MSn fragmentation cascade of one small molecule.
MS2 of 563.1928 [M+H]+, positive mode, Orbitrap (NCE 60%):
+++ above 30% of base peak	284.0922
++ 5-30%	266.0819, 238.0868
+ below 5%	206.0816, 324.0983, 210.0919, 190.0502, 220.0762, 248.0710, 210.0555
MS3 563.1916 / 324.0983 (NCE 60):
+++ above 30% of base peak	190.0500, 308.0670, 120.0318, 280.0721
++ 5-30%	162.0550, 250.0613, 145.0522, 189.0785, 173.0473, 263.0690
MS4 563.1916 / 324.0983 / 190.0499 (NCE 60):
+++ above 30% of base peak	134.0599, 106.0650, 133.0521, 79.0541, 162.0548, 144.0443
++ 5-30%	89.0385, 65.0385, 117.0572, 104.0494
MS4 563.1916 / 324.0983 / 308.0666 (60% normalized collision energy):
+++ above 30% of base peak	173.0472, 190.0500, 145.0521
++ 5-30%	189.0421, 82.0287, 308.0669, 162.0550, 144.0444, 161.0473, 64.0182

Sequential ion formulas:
C32H27N4O6+, minus C15H13NO2 gives C17H14N3O4+, minus C7H6N2O gives C10H8NO3+
C32H27N4O6+, minus C15H13NO2 gives C17H14N3O4+, minus CH4 gives C16H10N3O4+
FORMULA: C32H26N4O6
SMILES: COc1cc2nccc(Oc3ccc(NC(=O)c4cc5c(n(-c6ccccc6)c4=O)CCCC5=O)nc3)c2cc1OC
